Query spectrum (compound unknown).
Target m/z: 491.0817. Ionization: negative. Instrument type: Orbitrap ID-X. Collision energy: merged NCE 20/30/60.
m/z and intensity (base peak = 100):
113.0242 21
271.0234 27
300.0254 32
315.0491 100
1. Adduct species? [M-H]-
2. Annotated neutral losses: C6H8O6 (an anhydro-hexuronic acid) to 315.0491
3. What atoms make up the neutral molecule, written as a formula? C22H20O13
4. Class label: Flavonoids / Flavonoid glycosides
5. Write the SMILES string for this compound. COc1cc(-c2oc3cc(O)cc(O)c3c(=O)c2OC2OC(C(=O)O)C(O)C(O)C2O)ccc1O
6. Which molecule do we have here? Isorhamnetin 3-glucuronide
